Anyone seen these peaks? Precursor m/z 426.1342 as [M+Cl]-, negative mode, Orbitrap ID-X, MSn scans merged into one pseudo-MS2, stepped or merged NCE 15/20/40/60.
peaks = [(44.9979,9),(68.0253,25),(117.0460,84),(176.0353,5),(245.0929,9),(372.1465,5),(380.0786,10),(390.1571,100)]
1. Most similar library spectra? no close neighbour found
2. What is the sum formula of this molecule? C21H21N5O3
3. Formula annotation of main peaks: 390.1571 C21H20N5O3-, 372.1465 C21H18N5O2-, 245.0929 C13H13N2O3-, 117.0460 C7H5N2-, 68.0253 C2H2N3-
4. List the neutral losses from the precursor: ClH (hydrogen chloride) to 390.1571
5. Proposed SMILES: C1CN(C(=O)c2cccc(NC(=O)c3ccc(-n4cnnc4)cc3)c2C)CCO1
